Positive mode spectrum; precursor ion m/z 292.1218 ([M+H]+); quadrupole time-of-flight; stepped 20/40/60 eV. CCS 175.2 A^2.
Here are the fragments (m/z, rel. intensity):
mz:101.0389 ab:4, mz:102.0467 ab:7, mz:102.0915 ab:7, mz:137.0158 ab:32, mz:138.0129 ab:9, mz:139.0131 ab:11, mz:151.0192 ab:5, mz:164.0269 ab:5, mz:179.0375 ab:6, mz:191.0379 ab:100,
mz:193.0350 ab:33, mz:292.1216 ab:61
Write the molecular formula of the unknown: C15H18ClN3O
Annotated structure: CC(C)(C)C(=O)NCc1nc(-c2ccc(Cl)cc2)c[nH]1
